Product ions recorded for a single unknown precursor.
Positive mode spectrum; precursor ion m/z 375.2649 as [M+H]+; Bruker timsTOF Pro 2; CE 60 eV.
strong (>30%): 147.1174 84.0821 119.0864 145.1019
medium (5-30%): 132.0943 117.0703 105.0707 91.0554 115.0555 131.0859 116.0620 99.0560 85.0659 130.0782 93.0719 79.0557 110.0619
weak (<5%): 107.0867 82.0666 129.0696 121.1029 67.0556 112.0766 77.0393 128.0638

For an [M+H]+ ion, the uncharged species has mass 375.2649 - 1.0073 = 374.2576 Da.
Elemental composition C22H34N2O3 (+1.8 ppm, RDBE 7), picked from 21 formulas within 10 ppm.
Fragments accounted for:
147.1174 C11H15+, loss of C11H20N2O3
145.1019 C11H13+, loss of C11H22N2O3
132.0943 C10H12+, loss of C12H23N2O3
119.0864 C9H11+, loss of C13H24N2O3
84.0821 C5H10N+, loss of C17H25NO3; tetrahydropyridinium (piperidine type)
Which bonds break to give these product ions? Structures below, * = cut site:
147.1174 *CCc1c(C)cc(C)cc1C
145.1019 *CCc1c(C)cc(C)cc1C
132.0943 *Cc1c(C)cc(C)cc1C
119.0864 *c1c(C)cc(C)cc1C
Pretty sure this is 4-[(oxolan-2-yl)methoxy]-N-[2-(2,4,6-trimethylphenyl)ethyl]piperidine-1-carboxamide, C22H34N2O3, SMILES Cc1cc(C)c(CCNC(=O)N2CCC(OCC3CCCO3)CC2)c(C)c1.
